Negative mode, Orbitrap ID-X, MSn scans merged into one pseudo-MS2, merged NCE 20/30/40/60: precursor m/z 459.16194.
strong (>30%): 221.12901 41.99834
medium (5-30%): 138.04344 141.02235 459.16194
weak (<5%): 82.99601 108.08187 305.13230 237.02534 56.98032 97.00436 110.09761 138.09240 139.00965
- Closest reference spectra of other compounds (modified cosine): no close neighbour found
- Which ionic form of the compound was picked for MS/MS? [M-H]-
- neutral_monoisotopic_mass: 460.1700
- Candidate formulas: C19H19F3N10O (-0.7 ppm), C23H29ClN4O2S (-1.6 ppm), C23H26ClFN4O3 (+3.2 ppm), C19H31ClF2O8 (+3.6 ppm), C17H33O12P (-3.8 ppm); 128 CHNOPSFCl formulas within 5 ppm
- Formula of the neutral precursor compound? C23H29ClN4O2S
- Which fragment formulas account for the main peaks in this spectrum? 221.12901 C12H17N2O2-; 141.02235 C6H6ClN2-; 108.08187 C7H10N-; 82.99601 C4H3S-; 41.99834 CNO-
- RDBE: 11
- functional_groups: amide; pyridine; thiophene; aryl chloride
- Structure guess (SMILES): Cc1ncc(Cl)cc1NCc1ccc(C(=O)NC(CC2CCCC2)C(=O)NC2CC2)s1
